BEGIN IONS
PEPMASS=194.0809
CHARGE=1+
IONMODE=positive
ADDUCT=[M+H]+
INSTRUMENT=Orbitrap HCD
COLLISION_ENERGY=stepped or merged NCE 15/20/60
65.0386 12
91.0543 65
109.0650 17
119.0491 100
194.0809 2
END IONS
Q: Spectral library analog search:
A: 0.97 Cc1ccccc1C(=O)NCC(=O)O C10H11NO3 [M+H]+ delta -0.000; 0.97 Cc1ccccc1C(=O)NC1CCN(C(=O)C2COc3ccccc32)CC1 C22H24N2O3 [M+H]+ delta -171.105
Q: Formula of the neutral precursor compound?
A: C10H11NO3
Q: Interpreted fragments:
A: 119.0491 C8H7O+, 91.0543 C7H7+
Q: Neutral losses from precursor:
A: C2H5NO2 (glycine) to 119.0491
Q: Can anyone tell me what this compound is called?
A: 3-Methylhippuric acid
Q: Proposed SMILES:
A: Cc1cccc(C(=O)NCC(=O)O)c1
